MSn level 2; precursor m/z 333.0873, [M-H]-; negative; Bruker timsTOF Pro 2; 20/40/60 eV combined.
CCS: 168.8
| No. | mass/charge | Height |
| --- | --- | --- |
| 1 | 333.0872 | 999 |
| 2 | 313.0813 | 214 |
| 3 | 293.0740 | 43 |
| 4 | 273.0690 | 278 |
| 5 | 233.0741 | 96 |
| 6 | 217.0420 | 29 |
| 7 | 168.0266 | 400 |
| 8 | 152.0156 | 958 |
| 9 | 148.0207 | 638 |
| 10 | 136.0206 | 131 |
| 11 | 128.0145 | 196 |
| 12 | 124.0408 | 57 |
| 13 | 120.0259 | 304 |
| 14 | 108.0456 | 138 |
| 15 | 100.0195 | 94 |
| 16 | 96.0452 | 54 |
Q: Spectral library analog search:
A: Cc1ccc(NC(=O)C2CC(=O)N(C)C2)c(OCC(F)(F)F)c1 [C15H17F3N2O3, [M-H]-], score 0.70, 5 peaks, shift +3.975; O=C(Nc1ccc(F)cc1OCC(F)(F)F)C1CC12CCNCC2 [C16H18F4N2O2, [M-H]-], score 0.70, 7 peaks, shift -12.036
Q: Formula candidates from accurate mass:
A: C15H18F3O3P (0.0 ppm), C14H14F4N2O3 (+1.6 ppm), C9H18ClF3N6S (-2.5 ppm), C16H15FN2O5 (-5.8 ppm), C17H11FN6O (-9.8 ppm); 90 CHNOPSFCl formulas within 10 ppm
Q: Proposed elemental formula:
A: C14H14F4N2O3
Q: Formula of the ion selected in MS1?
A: C14H13F4N2O3-
Q: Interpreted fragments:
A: 168.0266 C8H4F2NO-; 152.0156 C7H3FNO2-; 148.0207 C8H3FNO-
Q: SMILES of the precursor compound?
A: O=C1CCCC(C(=O)Nc2ccc(F)cc2OCC(F)(F)F)N1
